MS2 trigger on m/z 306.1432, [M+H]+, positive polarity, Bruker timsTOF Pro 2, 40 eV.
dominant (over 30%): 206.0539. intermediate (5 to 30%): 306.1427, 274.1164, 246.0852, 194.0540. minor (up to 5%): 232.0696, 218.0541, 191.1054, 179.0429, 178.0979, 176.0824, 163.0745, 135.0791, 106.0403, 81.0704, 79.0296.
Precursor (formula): C13H19F3N3O2+
Give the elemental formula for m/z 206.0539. C7H7F3N3O+
Based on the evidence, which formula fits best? C13H18F3N3O2
Give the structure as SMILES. COCC1(C)CCN(c2ccc(OCC(F)(F)F)nn2)C1
